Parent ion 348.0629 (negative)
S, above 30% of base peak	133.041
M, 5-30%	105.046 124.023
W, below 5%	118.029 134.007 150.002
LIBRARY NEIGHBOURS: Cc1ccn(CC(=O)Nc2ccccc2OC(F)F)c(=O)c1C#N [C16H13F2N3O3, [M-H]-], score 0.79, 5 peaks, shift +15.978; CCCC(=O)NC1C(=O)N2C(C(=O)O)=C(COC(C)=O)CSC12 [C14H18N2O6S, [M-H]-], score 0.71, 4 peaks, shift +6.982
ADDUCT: [M-H]-
NEUTRAL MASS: 349.0697
CANDIDATE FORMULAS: C16H13F2N3O2S (+1.5 ppm), C14H18F2NO3PS (-3.2 ppm), C8H14F3N5O5S (+9.7 ppm); 106 CHNOPSFCl formulas within 10 ppm
FORMULA: C16H13F2N3O2S
FRAGMENTS: 133.041 C7H5N2O-; 105.046 C6H5N2-
SMILES: Cc1ccn(CC(=O)Nc2ccccc2SC(F)F)c(=O)c1C#N
INSTRUMENT: Bruker timsTOF Pro 2
COLLISION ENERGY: 60 eV
CCS: 176.2
